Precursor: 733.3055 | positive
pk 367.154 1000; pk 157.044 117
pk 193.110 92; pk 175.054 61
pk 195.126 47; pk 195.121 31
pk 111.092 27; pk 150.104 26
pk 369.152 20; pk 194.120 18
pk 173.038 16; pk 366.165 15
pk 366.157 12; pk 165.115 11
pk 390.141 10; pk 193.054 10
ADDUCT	[2M+H]+
FORMULA	C15H22N6O3S
FRAGMENTS	193.110 C9H13N4O+, 175.054 C6H11N2O2S+, 157.044 C6H9N2OS+
SMILES	CC(C)c1nc(S(=O)(=O)NC2CCCN(c3ccnn3C)C2=O)c[nH]1
INSTRUMENT	Bruker timsTOF Pro 2
COLLISION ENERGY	stepped 20/40/60 eV
